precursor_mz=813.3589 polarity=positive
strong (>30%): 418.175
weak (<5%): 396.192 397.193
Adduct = [2M+Na]+
Neutral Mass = 395.1845
Formula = C22H25N3O4
Instrument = Bruker timsTOF Pro 2
Collision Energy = 60 eV
Ccs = 279.7
